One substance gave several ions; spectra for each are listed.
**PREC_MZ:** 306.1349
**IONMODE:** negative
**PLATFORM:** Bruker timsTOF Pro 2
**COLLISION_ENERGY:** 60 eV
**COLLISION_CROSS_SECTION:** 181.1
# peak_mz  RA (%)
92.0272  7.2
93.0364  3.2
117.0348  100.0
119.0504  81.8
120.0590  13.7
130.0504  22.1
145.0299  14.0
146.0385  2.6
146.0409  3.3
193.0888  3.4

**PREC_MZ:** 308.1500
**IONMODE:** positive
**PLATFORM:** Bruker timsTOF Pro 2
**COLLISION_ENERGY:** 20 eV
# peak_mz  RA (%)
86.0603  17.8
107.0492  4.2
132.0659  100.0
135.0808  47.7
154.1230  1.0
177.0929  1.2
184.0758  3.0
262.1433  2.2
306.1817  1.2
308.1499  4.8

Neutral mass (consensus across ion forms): 307.1422 from 306.1349 as [M-H]-, 307.1427 from 308.1500 as [M+H]+
What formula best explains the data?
C16H21NO5
Which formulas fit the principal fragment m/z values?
from the [M+H]+ precursor, 135.0808 C9H11O+, 132.0659 C5H10NO3+, 107.0492 C7H7O+, 86.0603 C4H8NO+
Structure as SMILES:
C1CN(C(=O)CCc2ccc(OCC)cc2)C(C(=O)O)CO1
